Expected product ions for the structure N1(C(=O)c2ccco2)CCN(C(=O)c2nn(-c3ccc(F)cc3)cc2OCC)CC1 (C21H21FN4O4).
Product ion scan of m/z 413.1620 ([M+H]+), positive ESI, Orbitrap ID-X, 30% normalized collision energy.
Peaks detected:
strong (>30%): 233.0720
medium (5-30%): 205.0769 215.0615 413.1615
weak (<5%): 251.0825
